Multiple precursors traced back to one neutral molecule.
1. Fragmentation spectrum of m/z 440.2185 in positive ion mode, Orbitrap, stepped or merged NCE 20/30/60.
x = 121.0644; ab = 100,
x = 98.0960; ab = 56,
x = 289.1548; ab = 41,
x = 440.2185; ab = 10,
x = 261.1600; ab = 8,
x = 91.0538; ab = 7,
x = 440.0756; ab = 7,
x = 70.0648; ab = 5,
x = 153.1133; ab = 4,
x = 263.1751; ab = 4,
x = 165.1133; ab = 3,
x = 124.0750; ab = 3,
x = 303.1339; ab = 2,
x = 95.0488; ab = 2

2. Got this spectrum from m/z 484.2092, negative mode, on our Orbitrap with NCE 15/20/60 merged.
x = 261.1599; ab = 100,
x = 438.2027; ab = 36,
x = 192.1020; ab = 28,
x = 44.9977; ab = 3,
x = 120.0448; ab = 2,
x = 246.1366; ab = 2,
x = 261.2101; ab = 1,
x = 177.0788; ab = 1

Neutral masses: 439.2112 from 440.2185 as [M+H]+, 439.2110 from 484.2092 as [M+HCOO]-.
{"formula": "C24H29N3O5", "fragments": "from the [M+H]+ precursor, 289.1548 C16H21N2O3+, 261.1600 C15H21N2O2+, 121.0644 C8H9O+, 98.0960 C6H12N+, 91.0538 C7H7+", "name": "N1-(2,3-DIHYDRO-1,4-BENZODIOXIN-6-YL)-N3-[(3-METHOXYPHENYL)METHYL]-3-METHYLPIPERIDINE-1,3-DICARBOXAMIDE", "smiles": "COc1cccc(CNC(=O)C2(C)CCCN(C(=O)Nc3ccc4c(c3)OCCO4)C2)c1"}
